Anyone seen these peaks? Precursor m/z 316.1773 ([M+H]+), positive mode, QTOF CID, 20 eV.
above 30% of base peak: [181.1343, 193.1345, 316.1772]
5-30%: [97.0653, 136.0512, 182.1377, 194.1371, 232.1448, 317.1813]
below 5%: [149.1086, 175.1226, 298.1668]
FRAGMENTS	97.0653 C6H9O+
FORMULA	C16H21N5O2
SMILES	COC1CC(C(=O)NCc2cccc(-n3cncn3)c2)N(C)C1
NAME	(2S,4S)-4-methoxy-1-methyl-N-{[3-(1H-1,2,4-triazol-1-yl)phenyl]methyl}pyrrolidine-2-carboxamide
